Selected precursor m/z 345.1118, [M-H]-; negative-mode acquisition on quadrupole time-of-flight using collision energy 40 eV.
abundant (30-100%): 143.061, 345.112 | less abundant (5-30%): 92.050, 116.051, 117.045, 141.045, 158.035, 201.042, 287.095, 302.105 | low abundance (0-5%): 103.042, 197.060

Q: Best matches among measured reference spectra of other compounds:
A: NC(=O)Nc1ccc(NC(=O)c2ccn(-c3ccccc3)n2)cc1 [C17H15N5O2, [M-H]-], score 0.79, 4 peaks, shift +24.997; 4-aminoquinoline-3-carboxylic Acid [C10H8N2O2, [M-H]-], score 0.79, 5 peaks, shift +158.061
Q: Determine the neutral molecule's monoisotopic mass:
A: 346.1178
Q: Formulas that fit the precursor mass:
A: C16H23ClO6 (+2.2 ppm), C13H28FO3PS2 (-3.1 ppm), C18H14N6O2 (+3.6 ppm); 88 CHNOPSFCl formulas within 10 ppm
Q: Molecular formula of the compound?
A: C18H14N6O2
Q: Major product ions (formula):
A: 201.042 C9H5N4O2-, 143.061 C9H7N2-, 92.050 C6H6N-
Q: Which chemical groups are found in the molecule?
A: amide; benzene ring; pyrazole
Q: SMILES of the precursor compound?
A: O=C(Nc1ccc(-c2n[nH]c(=O)[nH]2)cc1)c1ccn(-c2ccccc2)n1
